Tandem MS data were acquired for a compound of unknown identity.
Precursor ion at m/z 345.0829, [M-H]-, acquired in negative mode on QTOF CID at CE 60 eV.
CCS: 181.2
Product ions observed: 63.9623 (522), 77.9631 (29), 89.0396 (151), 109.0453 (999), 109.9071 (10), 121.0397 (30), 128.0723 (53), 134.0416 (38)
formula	C16H15FN4O2S
rdbe	11
groups	sulfonamide, benzene ring, pyridine, pyrazole, aryl fluoride
smiles	c1c(F)cccc1CS(=O)(=O)NCc1ccc(-n2cccn2)nc1
